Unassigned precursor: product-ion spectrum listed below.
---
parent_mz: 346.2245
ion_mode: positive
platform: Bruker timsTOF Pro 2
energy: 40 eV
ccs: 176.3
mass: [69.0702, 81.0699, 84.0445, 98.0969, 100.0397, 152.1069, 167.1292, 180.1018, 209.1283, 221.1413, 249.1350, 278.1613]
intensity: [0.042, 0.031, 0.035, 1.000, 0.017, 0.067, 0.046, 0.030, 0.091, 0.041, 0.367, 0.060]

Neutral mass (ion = [M+H]+): 346.2245 - 1.0073 = 345.2172 Da.
19 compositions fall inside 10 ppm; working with C18H27N5O2 (+2.2 ppm; RDBE 8).
So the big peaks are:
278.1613 C13H20N5O2+, loss of C5H8
249.1350 C12H17N4O2+, loss of C6H11N
221.1413 C11H17N4O+, loss of C7H11NO
209.1283 C11H17N2O2+, loss of C7H11N3
167.1292 C8H15N4+, loss of C10H13NO2
152.1069 C9H14NO+, loss of C9H14N4O
98.0969 C6H12N+, loss of C12H16N4O2
84.0445 C4H6NO+, loss of C14H22N4O
69.0702 C5H9+, loss of C13H19N5O2
Top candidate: 1-cyclopentyl-4-{4-[(1H-1,2,4-triazol-1-yl)methyl]piperidine-1-carbonyl}pyrrolidin-2-one, C18H27N5O2, SMILES O=C(C1CC(=O)N(C2CCCC2)C1)N1CCC(Cn2cncn2)CC1
